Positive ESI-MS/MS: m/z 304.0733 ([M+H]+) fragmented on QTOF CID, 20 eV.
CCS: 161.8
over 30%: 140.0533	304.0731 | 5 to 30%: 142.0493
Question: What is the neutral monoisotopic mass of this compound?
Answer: 303.0653
Question: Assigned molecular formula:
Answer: C12H12F3N3OS
Question: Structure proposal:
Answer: n1c(C(F)(F)F)ccc(=O)n1Cc1csc(C(C)C)n1
